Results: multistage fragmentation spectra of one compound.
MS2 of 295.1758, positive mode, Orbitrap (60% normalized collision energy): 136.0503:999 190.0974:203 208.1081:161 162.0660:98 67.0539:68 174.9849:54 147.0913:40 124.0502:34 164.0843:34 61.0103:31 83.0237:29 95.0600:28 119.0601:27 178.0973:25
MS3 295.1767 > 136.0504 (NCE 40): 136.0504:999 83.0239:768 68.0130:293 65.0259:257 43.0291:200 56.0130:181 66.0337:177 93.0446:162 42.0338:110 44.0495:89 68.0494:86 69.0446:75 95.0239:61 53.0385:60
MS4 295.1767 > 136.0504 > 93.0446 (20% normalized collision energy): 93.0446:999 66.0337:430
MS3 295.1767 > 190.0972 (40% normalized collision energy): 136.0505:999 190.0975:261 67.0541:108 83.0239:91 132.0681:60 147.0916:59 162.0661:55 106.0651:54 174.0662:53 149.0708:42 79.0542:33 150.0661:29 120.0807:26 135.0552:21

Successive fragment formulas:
C14H23N4O3+ -(C8H17NO2)-> C6H6N3O+ -(CHNO)-> C5H5N2+
C14H23N4O3+ -(C4H11NO2)-> C10H12N3O+
Question: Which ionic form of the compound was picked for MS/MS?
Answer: [M+H]+
Question: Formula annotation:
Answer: C14H22N4O3
Question: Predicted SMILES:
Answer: Cn1nc(C2CCCOC2)cc1NC(=O)N1CCCCO1
